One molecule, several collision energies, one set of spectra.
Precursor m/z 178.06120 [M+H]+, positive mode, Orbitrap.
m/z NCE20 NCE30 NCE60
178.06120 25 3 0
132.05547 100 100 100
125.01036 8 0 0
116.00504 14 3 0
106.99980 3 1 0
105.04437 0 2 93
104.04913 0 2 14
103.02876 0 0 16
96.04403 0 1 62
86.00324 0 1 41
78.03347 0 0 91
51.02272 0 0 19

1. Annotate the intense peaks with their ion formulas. 132.05547 C7H6N3+, 103.02876 C6H3N2+
2. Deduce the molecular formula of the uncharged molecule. C8H7N3O2
3. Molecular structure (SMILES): O=C(O)Cn1ncc2cccnc21
